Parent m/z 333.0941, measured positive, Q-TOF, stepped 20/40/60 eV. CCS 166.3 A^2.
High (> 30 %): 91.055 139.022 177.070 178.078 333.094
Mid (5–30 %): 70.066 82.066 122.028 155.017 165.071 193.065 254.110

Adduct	[M+H]+
Precursor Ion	C13H21N2O4S2+
Fragments	178.078 C6H14N2O2S+; 177.070 C6H13N2O2S+; 155.017 C7H7O2S+; 139.022 C7H7OS+; 122.028 C3H8NO2S+; 91.055 C7H7+; 82.066 C5H8N+; 70.066 C4H8N+
Formula	C13H20N2O4S2
Smiles	Cc1ccc(S(=O)(=O)N(CCNS(C)(=O)=O)C2CC2)cc1
